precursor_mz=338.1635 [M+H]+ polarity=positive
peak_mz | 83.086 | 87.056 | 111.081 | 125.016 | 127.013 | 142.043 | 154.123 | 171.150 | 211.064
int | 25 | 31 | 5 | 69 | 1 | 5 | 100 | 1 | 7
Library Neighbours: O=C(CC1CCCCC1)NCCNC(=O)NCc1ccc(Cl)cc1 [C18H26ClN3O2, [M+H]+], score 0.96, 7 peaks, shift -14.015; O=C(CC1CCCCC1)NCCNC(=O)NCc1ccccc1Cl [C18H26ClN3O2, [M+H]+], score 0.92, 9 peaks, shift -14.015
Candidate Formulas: C13H25FN3O4P (-1.3 ppm), C17H24ClN3O2 (+1.5 ppm), C15H23N5O2S (-3.0 ppm), C10H21ClFN9O (+6.1 ppm); 38 CHNOPSFCl formulas within 10 ppm
Formula: C17H24ClN3O2
Precursor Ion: C17H25ClN3O2+
Diagnostic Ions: 125.016 = chlorobenzyl
Smiles: O=C(CC1CCCC1)NCCNC(=O)NCc1ccccc1Cl
Instrument: Bruker timsTOF Pro 2
Collision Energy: 40 eV
Ccs: 186.9
